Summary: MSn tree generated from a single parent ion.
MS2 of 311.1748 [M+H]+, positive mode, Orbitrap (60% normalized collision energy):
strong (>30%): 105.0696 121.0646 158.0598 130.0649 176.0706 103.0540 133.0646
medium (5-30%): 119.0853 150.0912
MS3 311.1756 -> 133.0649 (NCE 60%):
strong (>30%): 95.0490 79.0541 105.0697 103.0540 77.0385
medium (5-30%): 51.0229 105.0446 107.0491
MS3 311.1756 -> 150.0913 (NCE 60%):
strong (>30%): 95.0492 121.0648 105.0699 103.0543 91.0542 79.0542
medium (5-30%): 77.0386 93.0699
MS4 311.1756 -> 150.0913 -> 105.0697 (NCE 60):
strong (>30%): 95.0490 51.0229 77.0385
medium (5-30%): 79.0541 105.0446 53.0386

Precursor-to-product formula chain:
C19H23N2O2+ -(C10H14N2O)-> C9H9O+
C19H23N2O2+ -(C10H11NO)-> C9H12NO+ -(CH3NO)-> C8H9+
Elemental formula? C19H22N2O2. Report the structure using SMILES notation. Cc1cccc(CCNC(=O)N2CCc3ccc(O)cc3C2)c1.
